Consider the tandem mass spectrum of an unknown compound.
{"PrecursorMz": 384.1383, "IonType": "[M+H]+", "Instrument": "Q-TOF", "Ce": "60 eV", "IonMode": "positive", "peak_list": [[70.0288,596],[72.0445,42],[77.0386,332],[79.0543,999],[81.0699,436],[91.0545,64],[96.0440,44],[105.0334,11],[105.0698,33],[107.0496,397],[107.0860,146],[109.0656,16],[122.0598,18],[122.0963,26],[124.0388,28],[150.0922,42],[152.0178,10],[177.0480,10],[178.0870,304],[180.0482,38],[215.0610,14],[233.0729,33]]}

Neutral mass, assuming [M+H]+: 384.1383 - 1.0073 = 383.1310 Da.
How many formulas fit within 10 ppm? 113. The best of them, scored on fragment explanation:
C13H21N9OS2 -0.1 ppm, 100%
C20H21N3O3S +1.7 ppm, 100%
C12H17N9O6 +2.2 ppm, 100%
No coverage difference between C20H21N3O3S and C12H17N9O6 was observed; formula = C20H21N3O3S (+1.7 ppm, RDBE 12).
The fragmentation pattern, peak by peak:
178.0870 C10H12NO2+, loss of C10H10N2OS
107.0496 C7H7O+, loss of C13H15N3O2S
91.0545 C7H7+, loss of C13H15N3O3S
81.0699 C6H9+, loss of C14H13N3O3S
79.0543 C6H7+, loss of C14H15N3O3S
77.0386 C6H5+, loss of C14H17N3O3S
70.0288 C3H4NO+, loss of C17H18N2O2S
Structural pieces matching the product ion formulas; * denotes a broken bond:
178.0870 *C(C)N1C(=O)C2CC=CCC2C1=O
81.0699 *C1CC=CCC1*
79.0543 *C1CC=CCC1*
77.0386 *C1CC=CCC1*
Pretty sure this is C1CCc2c(sc(NC(=O)C(C)N3C(=O)C4CC=CCC4C3=O)c2C#N)C1 - formula checks out as C20H21N3O3S.
